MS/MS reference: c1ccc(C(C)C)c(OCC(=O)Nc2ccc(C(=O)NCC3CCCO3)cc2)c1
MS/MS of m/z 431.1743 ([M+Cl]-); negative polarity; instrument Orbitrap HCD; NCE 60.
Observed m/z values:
mass/charge | Rel. Int. | Ion
135.0816 | 100 | C9H11O-
169.0427 | 5 | 
171.0397 | 77 | 
220.0982 | 9 | 
337.1934 | 11 | C21H25N2O2-
